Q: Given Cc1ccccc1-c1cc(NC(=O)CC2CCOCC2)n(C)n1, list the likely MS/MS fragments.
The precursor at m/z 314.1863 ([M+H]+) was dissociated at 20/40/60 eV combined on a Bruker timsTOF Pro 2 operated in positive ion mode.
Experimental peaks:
83.049	11	C5H7O+
91.055	5	C7H7+
117.058	2
130.065	9
131.072	5
132.078	7
144.081	4
147.092	2
156.069	2	C10H8N2+
157.076	3	C10H9N2+
171.092	4	C11H11N2+
173.095	9
188.119	100	C11H14N3+
314.187	100	C18H24N3O2+
